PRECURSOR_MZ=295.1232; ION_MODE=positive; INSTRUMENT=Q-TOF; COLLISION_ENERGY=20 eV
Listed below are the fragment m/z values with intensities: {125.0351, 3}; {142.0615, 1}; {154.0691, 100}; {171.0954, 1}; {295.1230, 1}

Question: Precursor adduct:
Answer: [M+H]+
Question: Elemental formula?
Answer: C13H18N4O2S
Question: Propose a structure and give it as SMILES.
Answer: CCC(C)(NC(=O)Nc1cc(C)on1)c1nc(C)cs1
